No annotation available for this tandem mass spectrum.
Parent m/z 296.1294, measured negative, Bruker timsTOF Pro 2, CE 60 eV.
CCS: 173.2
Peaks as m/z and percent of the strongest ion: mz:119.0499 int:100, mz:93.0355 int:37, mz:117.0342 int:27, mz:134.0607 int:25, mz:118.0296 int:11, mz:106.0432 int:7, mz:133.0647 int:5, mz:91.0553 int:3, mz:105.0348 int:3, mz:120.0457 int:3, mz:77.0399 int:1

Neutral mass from [M-H]-: 296.1294 + 1.0073 = 297.1367 Da.
Considering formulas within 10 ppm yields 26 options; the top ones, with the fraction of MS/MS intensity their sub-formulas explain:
C18H19NO3 +0.6 ppm, 100%
C11H19N7OS -1.7 ppm, 100%
C15H20FNO4 -3.2 ppm, 100%
C13H20ClN5O +3.5 ppm, 100%
C14H15N7O +9.7 ppm, 100%
No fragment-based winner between C18H19NO3 and C14H15N7O; C18H19NO3 is assigned (+0.6 ppm, RDBE 10).
Product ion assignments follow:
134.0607 C8H8NO-, loss of C10H10O2
133.0647 C9H9O-, loss of C9H9NO2
119.0499 C8H7O-, loss of C10H11NO2
117.0342 C8H5O-, loss of C10H13NO2
106.0432 C7H6O-, loss of C11H12NO2
93.0355 C6H5O-, loss of C12H13NO2
91.0553 C7H7-, loss of C11H11NO3
Annotation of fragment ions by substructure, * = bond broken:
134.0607 *NC(=O)Cc1ccc(*)cc1
133.0647 *C(*)C1COc2ccccc21
119.0499 *C1COc2ccccc21
117.0342 *C1COc2ccccc21
All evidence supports C18H19NO3 with the connectivity C(C)(NC(=O)Cc1ccc(O)cc1)C1COc2ccccc21.
